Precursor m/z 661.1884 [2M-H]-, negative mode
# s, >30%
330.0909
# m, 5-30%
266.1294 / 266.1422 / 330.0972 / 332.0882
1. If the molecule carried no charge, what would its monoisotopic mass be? 331.0991
2. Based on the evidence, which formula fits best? C16H17N3O3S
3. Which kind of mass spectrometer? Bruker timsTOF Pro 2
4. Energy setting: 40 eV
5. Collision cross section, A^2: 250.6
